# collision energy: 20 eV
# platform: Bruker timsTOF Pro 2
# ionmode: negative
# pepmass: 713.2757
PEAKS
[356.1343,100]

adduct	[2M-H]-
neutral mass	357.1413
formula	C15H18F3N5O2
fragments	356.1343 C15H17F3N5O2-
